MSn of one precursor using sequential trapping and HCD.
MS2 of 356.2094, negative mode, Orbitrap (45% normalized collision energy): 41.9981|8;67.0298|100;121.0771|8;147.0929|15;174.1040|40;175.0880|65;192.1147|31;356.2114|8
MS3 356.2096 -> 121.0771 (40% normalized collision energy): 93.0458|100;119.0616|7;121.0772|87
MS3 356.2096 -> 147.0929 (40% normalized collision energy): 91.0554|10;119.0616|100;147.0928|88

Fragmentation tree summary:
C19H26N5O2- -(C12H17N3O2)-> C7H9N2-
C19H26N5O2- -(C10H15N3O2)-> C9H11N2-
adduct: [M-H]-
formula: C19H27N5O2
smiles: O=C(CCc1n[nH]c2c1CCCC2)NC1CC(Cn2cccn2)CC1O
